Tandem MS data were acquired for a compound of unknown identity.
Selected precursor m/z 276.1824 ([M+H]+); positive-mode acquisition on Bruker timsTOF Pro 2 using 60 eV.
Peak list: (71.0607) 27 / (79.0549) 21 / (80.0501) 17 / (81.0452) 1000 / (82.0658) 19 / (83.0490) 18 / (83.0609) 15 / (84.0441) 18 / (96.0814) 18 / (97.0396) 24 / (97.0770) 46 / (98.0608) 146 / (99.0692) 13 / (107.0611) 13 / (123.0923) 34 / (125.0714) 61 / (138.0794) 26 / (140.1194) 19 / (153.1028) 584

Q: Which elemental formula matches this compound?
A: C14H21N5O
Q: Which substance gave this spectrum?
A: (2S,3S)-3-(5-ethyl-1,3,4-oxadiazol-2-yl)-2-methyl-1-[(1H-pyrazol-5-yl)methyl]piperidine
Q: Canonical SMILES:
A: CCc1nnc(C2CCCN(Cc3ccn[nH]3)C2C)o1
